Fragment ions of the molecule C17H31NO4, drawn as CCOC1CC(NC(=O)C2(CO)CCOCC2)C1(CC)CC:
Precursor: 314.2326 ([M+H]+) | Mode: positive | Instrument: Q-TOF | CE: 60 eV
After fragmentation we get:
67.055 100 C5H7+
69.070 19 C5H9+
77.038 36 C6H5+
79.054 76 C6H7+
81.070 65 C6H9+
82.065 24 C5H8N+
97.065 66 C6H9O+
109.101 41 C8H13+
CCS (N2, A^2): 174.8
